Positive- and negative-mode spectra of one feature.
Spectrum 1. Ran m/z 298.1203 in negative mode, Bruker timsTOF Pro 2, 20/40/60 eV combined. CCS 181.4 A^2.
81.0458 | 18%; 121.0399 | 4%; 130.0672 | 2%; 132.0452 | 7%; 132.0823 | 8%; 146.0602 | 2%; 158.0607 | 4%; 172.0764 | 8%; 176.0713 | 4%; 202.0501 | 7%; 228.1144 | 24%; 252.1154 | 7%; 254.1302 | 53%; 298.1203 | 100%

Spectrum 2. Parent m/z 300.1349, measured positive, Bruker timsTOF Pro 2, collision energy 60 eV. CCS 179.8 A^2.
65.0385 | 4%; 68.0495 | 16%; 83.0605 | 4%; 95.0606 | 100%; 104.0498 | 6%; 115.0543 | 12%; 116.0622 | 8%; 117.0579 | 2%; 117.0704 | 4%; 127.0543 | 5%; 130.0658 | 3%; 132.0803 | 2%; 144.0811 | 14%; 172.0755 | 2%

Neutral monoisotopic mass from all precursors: 299.1276 from 298.1203 as [M-H]-; 299.1276 from 300.1349 as [M+H]+.
{"formula": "C16H17N3O3", "fragments": "from the [M+H]+ precursor, 144.0811 C10H10N+; 116.0622 C9H8+; 115.0543 C9H7+; 104.0498 C7H6N+; 95.0606 C5H7N2+", "name": "rac-(1R,2R)-2-{4-[2-(4-methyl-1H-pyrazol-1-yl)acetamido]phenyl}cyclopropane-1-carboxylic acid", "smiles": "Cc1cnn(CC(=O)Nc2ccc(C3CC3C(=O)O)cc2)c1"}
